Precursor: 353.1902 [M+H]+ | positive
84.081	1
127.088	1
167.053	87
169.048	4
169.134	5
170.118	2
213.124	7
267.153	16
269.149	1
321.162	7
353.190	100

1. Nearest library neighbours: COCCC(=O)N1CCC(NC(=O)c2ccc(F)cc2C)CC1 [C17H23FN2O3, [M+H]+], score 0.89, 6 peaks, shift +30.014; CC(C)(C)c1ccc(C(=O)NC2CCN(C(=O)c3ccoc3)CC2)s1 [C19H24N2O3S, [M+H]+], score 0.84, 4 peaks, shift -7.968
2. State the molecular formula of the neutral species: C18H28N2O3S
3. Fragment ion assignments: 321.162 C17H25N2O2S+; 267.153 C14H23N2OS+; 213.124 C10H17N2O3+; 169.134 C9H17N2O+; 167.053 C9H11OS+
4. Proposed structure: COCCC(=O)N1CCC(NC(=O)c2ccc(C(C)(C)C)s2)CC1
5. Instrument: Bruker timsTOF Pro 2
6. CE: 20 eV
7. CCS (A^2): 190.8
